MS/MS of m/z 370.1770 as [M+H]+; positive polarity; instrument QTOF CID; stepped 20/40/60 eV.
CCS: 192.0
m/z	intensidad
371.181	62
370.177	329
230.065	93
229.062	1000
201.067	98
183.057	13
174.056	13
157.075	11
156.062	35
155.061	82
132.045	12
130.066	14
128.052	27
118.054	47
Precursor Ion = C20H24N3O4+
Formula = C20H23N3O4
Smiles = Cc1c(C(=O)O)cnn1-c1ccc(C(=O)N(CC2CCOC2)C2CC2)cc1
